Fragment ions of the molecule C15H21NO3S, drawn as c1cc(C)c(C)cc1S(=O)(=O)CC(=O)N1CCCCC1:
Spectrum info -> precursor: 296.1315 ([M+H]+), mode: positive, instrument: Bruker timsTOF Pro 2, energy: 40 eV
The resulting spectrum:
m/z	Height
70.0652	16
84.0808	19
86.0965	100
105.0704	100
112.0760	19
127.0998	16
153.0378	19
169.0321	11
Collision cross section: 168.8
